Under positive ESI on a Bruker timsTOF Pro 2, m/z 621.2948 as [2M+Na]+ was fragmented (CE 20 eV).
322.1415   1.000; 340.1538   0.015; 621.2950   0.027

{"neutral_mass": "299.1521", "formula": "C18H21NO3"}
